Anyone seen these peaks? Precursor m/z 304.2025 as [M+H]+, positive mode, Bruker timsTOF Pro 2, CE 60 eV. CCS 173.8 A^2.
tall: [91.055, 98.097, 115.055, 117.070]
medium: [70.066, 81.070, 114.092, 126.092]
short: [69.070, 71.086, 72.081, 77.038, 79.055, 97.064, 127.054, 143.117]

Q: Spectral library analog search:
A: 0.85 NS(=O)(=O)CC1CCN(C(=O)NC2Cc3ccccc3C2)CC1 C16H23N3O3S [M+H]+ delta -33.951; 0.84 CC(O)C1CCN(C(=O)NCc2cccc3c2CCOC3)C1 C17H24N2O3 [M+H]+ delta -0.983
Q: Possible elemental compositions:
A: C17H25N3O2 (+1.8 ppm), C15H30NO3P (-3.7 ppm), C12H26ClN7 (+4.6 ppm), C10H22FN9O (+6.9 ppm); 10 CHNOPSFCl formulas within 10 ppm
Q: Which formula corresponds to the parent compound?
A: C17H25N3O2
Q: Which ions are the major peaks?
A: 117.070 C9H9+; 115.055 C9H7+; 98.097 C6H12N+
Q: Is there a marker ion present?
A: 91.055 = benzyl/tropylium
Q: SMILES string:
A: CC1CCC(C(N)=O)CN1C(=O)CCC(N)c1ccccc1
